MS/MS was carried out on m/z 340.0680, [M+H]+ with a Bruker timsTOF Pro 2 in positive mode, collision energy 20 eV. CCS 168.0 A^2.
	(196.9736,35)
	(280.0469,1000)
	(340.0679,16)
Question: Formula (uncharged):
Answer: C15H17NO4S2
Question: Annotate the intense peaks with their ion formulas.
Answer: 280.0469 C13H14NO2S2+; 196.9736 C8H5O2S2+
Question: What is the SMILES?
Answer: N1(S(=O)(=O)c2csc3ccccc23)CCCCC1CC(=O)O
